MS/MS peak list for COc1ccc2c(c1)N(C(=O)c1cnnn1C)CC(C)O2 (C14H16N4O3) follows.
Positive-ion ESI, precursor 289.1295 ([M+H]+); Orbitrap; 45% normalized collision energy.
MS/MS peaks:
strong (>30%): 139.061 150.055 164.034 178.086 216.064 247.083
medium (5-30%): 84.056 151.075 163.063 205.085 229.097 289.130
